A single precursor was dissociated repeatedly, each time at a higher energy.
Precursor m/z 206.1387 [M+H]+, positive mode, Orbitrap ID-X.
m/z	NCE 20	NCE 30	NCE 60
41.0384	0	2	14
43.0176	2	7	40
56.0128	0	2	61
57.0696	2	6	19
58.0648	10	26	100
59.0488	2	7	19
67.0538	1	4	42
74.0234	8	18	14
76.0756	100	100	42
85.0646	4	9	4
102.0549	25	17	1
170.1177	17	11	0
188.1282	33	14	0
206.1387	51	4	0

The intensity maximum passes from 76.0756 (C3H10NO+) at low energy to 58.0648 (C3H8N+) at high energy.
{"formula": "C9H19NO4", "smiles": "CC(C)(CO)C(O)C(=O)NCCCO"}
